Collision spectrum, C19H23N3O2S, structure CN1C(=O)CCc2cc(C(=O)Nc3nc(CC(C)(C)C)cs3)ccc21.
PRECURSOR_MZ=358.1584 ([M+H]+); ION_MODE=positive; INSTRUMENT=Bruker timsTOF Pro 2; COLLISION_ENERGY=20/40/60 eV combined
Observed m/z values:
91.054 27 C7H7+
115.055 30 C9H7+
117.058 82 C8H7N+
118.065 42 C8H8N+
132.081 94 C9H10N+
142.066 35 C10H8N+
160.076 101 C10H10NO+
188.071 999 C11H10NO2+
358.160 382 C19H24N3O2S+
CCS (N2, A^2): 195.7
